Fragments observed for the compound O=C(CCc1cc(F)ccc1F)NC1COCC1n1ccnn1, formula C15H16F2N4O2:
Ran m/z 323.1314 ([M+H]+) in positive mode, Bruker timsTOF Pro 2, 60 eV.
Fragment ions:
74.015 [3%] / 75.024 [20%] / 86.060 [7%] / 95.030 [6%] / 101.039 [100%] / 107.030 [3%] / 121.046 [75%] / 121.079 [2%] / 127.036 [56%] / 127.087 [5%] / 129.046 [13%] / 141.052 [38%]
